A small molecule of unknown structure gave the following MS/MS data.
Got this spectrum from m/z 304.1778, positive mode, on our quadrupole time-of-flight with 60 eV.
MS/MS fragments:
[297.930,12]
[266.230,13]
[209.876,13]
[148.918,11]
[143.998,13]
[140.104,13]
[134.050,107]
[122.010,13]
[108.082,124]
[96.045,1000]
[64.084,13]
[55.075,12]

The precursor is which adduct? [M+H-H2O]+
Chemical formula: C15H23N5O3
Proposed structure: CCC(NC(=O)c1nnn(Cc2cc(C)no2)c1C)C(C)(C)O
